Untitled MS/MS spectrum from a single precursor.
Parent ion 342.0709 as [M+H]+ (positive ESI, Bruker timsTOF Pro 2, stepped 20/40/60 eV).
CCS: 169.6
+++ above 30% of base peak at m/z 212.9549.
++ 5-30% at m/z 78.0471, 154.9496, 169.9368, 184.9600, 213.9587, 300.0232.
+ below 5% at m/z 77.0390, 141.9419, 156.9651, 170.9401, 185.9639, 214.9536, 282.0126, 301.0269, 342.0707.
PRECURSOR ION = C15H21BrNO3+
FRAGMENTS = 300.0232 C12H15BrNO3+, 282.0126 C12H13BrNO2+, 212.9549 C8H6BrO2+, 184.9600 C7H6BrO+, 169.9368 C6H3BrO+, 154.9496 C6H4Br+, 78.0471 C6H6+
FORMULA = C15H20BrNO3
RDBE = 6
SMILES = COc1ccc(Br)c(C(=O)NC2CC(OC(C)C)C2)c1
